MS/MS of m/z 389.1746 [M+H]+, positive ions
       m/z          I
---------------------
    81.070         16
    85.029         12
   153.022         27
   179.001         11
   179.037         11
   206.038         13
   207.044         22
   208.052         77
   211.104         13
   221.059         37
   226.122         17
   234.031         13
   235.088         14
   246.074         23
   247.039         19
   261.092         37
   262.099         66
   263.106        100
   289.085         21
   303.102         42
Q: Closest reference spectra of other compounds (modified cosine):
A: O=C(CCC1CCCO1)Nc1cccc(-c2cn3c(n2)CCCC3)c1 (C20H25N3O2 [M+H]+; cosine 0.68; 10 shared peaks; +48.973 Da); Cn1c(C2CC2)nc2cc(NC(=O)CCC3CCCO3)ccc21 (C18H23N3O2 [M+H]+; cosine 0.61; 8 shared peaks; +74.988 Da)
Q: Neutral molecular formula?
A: C20H25ClN4O2
Q: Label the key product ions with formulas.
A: 303.102 C15H16ClN4O+; 208.052 C11H11ClNO+; 207.044 C9H8ClN4+
Q: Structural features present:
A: amide; benzene ring; aryl chloride
Q: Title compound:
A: N-(4-chloro-3-{5H,6H,7H,8H,9H-[1,2,4]triazolo[4,3-a]azepin-3-yl}phenyl)-3-(oxolan-2-yl)propanamide
Q: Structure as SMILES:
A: O=C(CCC1CCCO1)Nc1ccc(Cl)c(-c2nnc3n2CCCCC3)c1
Q: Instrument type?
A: Bruker timsTOF Pro 2
Q: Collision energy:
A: 60 eV
Q: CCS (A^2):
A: 197.1
